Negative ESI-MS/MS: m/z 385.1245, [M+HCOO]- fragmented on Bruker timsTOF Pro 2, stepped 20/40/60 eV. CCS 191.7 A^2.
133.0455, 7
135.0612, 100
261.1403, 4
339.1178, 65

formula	C16H21FN2O3S
precursor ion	C17H22FN2O5S-
fragments	339.1178 C16H20FN2O3S-, 135.0612 C9H8F-, 133.0455 C9H6F-
groups	amide; sulfonamide; benzene ring; piperidine; aryl fluoride
name	4-(3-fluorophenyl)-N-(1-methanesulfonylpiperidin-3-yl)but-3-enamide
smiles	N(C(=O)CC=Cc1cccc(F)c1)C1CCCN(S(C)(=O)=O)C1
